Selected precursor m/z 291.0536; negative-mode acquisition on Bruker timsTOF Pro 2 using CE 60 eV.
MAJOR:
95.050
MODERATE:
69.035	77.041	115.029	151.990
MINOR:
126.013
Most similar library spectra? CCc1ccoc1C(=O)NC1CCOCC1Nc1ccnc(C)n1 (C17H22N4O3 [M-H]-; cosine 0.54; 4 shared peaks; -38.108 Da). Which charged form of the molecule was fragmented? [M-H]-. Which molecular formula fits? C14H13ClN2O3. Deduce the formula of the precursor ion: C14H12ClN2O3-. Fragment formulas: 151.990 C7H3ClNO-; 115.029 C7H3N2-; 95.050 C6H7O-; 77.041 C6H5-; 69.035 C4H5O-. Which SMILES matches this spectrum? CCc1ccc(C(=O)Nc2ccc(C(N)=O)c(Cl)c2)o1.
